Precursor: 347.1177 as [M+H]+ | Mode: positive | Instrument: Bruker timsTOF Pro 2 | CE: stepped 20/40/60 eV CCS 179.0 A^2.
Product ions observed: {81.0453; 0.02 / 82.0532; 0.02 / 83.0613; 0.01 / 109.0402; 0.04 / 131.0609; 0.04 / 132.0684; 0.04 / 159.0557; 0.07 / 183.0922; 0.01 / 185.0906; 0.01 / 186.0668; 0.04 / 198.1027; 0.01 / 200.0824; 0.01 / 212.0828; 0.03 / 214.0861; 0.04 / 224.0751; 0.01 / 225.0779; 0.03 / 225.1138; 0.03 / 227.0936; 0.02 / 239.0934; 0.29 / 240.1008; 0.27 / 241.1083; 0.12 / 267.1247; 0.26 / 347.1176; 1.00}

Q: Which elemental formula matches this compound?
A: C16H18N4O3S
Q: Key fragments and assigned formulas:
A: 267.1247 C15H15N4O+, 241.1083 C13H13N4O+, 239.0934 C13H11N4O+
Q: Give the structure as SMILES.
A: C1(c2nc3c4cc(C)ccc4n(CCS(C)(=O)=O)c(=O)n3n2)CC1
